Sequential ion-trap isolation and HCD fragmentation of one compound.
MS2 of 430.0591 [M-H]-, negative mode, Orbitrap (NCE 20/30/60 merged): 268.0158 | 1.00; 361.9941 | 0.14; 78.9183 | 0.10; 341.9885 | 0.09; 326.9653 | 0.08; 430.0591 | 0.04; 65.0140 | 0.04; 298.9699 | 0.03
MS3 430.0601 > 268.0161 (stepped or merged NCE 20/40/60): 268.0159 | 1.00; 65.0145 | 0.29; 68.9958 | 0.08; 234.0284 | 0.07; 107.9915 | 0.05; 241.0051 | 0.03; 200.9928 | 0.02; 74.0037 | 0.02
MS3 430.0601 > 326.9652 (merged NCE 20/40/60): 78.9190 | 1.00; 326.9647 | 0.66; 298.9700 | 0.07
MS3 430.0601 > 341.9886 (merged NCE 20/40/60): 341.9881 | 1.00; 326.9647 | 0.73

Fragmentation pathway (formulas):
C19H11F3N5O2S- -(C8H6N2O2)-> C11H5F3N3S-
{"formula": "C19H12F3N5O2S", "smiles": "c1(-c2cccs2)cc(C(F)(F)F)n2nc(C(=O)NN=Cc3cccc(O)c3)cc2n1"}
